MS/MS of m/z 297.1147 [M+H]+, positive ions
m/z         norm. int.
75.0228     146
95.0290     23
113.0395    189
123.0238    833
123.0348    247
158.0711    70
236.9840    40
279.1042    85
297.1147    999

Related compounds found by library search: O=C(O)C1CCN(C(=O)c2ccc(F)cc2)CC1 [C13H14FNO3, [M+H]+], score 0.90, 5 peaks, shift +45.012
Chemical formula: C16H13FN4O
What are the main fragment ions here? 279.1042 C16H12FN4+, 158.0711 C9H8N3+, 123.0238 C7H4FO+, 75.0228 C6H3+
What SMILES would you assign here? c1(NC(=O)c2ccc(F)cc2)cccc(-c2ncn(C)n2)c1
Which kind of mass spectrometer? Orbitrap ID-X, MSn scans merged into one pseudo-MS2
Which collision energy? NCE 15/20/40/45/60 merged
